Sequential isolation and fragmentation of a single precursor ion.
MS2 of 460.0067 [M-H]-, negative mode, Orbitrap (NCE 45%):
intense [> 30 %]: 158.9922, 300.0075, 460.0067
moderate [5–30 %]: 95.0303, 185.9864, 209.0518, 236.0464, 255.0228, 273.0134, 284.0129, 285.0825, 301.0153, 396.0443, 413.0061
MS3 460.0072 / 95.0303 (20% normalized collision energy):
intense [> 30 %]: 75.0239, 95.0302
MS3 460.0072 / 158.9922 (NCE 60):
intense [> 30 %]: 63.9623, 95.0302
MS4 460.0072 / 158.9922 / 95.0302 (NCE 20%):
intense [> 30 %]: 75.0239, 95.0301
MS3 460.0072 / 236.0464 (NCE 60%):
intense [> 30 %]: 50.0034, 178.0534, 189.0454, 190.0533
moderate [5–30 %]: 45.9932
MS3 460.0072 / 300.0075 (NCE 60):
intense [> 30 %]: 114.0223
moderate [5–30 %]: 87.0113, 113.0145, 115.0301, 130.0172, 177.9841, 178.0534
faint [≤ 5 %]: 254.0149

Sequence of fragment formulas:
C19H11FN3O6S2-, minus C13H7N3O6S2 gives C6H4F-
C19H11FN3O6S2-, minus C13H7N3O4S gives C6H4FO2S-, minus O2S gives C6H4F-
Formula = C19H12FN3O6S2
Smiles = N#CC(=Cc1cccn1S(=O)(=O)c1cccc([N+](=O)[O-])c1)S(=O)(=O)c1ccc(F)cc1
Name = AMZ30
